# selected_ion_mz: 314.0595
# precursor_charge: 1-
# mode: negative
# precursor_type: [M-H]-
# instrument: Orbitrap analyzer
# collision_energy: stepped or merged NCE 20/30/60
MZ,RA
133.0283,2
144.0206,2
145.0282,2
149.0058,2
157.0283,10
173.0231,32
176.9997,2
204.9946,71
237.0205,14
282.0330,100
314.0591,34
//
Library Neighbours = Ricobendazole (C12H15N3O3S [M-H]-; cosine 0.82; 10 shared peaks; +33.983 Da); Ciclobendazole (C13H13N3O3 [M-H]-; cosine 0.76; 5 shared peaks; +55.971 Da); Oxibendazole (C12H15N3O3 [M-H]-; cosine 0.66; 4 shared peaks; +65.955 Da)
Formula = C15H13N3O3S
Fragments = 282.0330 C14H8N3O2S-, 237.0205 C9H7N3O3S-, 204.9946 C8H3N3O2S-, 173.0231 C8H3N3O2-, 157.0283 C8H3N3O-
Neutral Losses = CH4O (methanol) to 282.0330
Smiles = c1([S+]([O-])c2ccc3nc(NC(=O)OC)[nH]c3c2)ccccc1
